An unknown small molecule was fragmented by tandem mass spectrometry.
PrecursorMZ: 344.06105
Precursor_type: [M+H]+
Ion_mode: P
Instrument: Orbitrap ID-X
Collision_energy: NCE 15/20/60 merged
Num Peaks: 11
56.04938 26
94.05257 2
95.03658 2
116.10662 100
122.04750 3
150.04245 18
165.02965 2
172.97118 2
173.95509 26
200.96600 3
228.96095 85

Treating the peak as [M+H]+ leaves a neutral of 344.06105 - 1.0073 = 343.0538 Da.
Elemental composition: C13H18BrN3O3, +1.8 ppm, RDBE 6.
Major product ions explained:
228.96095 C7H6BrN2O2+, loss of C6H13NO
173.95509 C5H5BrNO+, loss of C8H14N2O2
150.04245 C7H6N2O2+, loss of C6H13BrNO
116.10662 C6H14NO+, loss of C7H5BrN2O2
56.04938 C3H6N+, loss of C10H13BrN2O3
Proposed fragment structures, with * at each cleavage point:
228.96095 *C(=O)Nc1cn(C)cc(Br)c1=O
173.95509 *c1cn(*)cc(Br)c1=O
150.04245 *C(=O)Nc1cn(C)cc(*)c1=O
116.10662 *N1CC(OC(C)C)C1
Best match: N-(5-bromo-1-methyl-4-oxo-1,4-dihydropyridin-3-yl)-3-(propan-2-yloxy)azetidine-1-carboxamide (C13H18BrN3O3), SMILES CC(C)OC1CN(C(=O)Nc2cn(C)cc(Br)c2=O)C1
